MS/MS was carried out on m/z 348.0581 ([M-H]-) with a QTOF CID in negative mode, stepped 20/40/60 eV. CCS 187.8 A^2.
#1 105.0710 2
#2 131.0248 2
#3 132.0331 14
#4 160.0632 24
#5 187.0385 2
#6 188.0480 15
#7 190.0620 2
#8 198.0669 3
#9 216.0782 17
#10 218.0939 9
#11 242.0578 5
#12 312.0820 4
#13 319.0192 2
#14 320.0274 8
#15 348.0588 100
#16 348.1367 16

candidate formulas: C16H16ClN3O2S (+0.6 ppm), C8H11F4N5O6 (+2.4 ppm), C22H11N3S (-5.7 ppm), C13H17Cl2F4NO (+8.7 ppm); 105 CHNOPSFCl formulas within 10 ppm
formula: C16H16ClN3O2S
neutral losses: C2H4 (ethylene) to 320.0274; ClH (hydrogen chloride) to 312.0820
smiles: CCn1c(=O)[nH]c2cc(C(=O)N(C)Cc3ccc(Cl)s3)ccc21
